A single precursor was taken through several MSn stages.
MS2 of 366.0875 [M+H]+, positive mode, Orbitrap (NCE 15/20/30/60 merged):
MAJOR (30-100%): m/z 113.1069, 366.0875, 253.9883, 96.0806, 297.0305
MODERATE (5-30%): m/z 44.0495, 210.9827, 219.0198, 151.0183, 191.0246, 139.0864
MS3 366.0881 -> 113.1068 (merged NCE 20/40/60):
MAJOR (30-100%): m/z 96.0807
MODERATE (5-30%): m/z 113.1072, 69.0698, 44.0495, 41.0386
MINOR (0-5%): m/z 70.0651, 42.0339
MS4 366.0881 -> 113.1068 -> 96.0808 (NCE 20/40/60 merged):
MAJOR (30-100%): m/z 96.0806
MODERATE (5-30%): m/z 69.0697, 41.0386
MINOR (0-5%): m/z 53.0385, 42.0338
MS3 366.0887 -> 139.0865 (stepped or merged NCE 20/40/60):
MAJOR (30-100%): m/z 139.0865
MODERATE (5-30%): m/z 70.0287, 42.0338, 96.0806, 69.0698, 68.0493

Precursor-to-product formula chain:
C16H18Cl2N5O+ -(C10H5Cl2N3O)-> C6H13N2+ -(H3N)-> C6H10N+
C16H18Cl2N5O+ -(C9H7Cl2N3)-> C7H11N2O+
{"formula": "C16H17Cl2N5O", "smiles": "c1(NC(=O)NCCN2CC=CC2)ccn(-c2ccc(Cl)cc2Cl)n1"}
